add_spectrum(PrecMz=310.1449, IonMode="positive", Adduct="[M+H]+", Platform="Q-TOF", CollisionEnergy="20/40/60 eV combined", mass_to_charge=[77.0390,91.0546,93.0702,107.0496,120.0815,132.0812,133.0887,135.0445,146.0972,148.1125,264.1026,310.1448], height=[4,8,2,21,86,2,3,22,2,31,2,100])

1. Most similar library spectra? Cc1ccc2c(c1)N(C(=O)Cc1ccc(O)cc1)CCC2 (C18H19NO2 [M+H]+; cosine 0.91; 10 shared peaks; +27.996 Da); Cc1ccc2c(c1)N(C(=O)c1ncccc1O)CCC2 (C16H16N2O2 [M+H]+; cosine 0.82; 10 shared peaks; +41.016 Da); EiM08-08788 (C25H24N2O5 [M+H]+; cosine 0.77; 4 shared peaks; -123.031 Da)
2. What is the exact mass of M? 309.1365
3. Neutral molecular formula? C19H19NO3
4. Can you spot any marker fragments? 91.0546 = benzyl/tropylium, 77.0390 = phenyl
5. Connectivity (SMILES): C1CCN(C(=O)Cc2ccc(C(=O)O)cc2)c2cc(C)ccc21
6. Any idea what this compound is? 4-[2-(7-methyl-1,2,3,4-tetrahydroquinolin-1-yl)-2-oxoethyl]benzoic acid
